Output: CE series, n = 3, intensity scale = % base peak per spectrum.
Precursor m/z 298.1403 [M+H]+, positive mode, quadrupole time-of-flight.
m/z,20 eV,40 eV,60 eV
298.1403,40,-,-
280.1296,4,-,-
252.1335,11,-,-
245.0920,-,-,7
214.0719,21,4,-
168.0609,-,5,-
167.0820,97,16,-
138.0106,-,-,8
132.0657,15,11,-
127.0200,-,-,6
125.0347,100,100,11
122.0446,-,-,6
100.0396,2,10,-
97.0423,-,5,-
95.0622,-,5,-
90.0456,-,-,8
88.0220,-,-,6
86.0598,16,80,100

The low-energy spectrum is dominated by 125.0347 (C5H5N2O2+), the high-energy spectrum by 86.0598 (C4H8NO+).
Fragments: 252.1335 C12H18N3O3+; 167.0820 C8H11N2O2+; 132.0657 C5H10NO3+; 125.0347 C5H5N2O2+; 86.0598 C4H8NO+
Formula: C13H19N3O5
Name: 4-{3-[3-(propan-2-yl)-1,2,4-oxadiazol-5-yl]propanoyl}morpholine-3-carboxylic acid
Smiles: CC(C)c1noc(CCC(=O)N2CCOCC2C(=O)O)n1
